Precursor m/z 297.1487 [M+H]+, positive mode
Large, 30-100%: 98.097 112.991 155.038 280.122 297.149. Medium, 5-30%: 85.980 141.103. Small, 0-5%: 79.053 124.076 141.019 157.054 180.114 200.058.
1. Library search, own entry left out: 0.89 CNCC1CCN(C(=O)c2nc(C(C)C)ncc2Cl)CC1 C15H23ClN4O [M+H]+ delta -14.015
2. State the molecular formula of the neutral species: C14H21ClN4O
3. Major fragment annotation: 280.122 C14H19ClN3O+; 155.038 C7H8ClN2+; 141.103 C7H13N2O+; 112.991 C4H2ClN2+; 98.097 C6H12N+
4. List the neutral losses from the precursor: H3N (ammonia) to 280.122
5. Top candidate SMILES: CC(C)c1ncc(Cl)c(C(=O)N2CCC(CN)CC2)n1
6. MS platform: Bruker timsTOF Pro 2
7. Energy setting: 20/40/60 eV combined
8. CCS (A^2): 165.3
